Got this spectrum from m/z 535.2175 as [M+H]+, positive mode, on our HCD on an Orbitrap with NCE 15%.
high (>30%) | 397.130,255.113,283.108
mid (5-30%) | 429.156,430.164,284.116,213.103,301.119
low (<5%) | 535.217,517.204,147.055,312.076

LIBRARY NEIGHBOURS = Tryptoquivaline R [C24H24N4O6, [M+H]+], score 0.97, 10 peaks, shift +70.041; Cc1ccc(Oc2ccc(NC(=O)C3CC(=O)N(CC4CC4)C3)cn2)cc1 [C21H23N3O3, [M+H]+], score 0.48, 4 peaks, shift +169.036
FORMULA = C28H30N4O7
PRECURSOR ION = C28H31N4O7+
CLASS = Organic acids and derivatives > Carboxylic acids and derivatives > Amino acids, peptides, and analogues
SMILES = COC(=O)C(CC1(OC(=O)C(C)C)c2ccccc2N2C(=O)C(C)(C)N(O)C21)n1cnc2ccccc2c1=O
